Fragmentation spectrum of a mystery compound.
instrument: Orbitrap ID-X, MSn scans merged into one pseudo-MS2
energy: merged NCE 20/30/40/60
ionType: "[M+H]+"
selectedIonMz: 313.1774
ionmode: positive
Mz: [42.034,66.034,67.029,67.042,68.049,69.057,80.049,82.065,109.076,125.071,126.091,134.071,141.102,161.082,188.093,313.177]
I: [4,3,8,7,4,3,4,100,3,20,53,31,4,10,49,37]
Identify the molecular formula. C16H20N6O
Structural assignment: Cc1cc(C)n2ncc(-c3noc(CCC4CCNC4)n3)c2n1
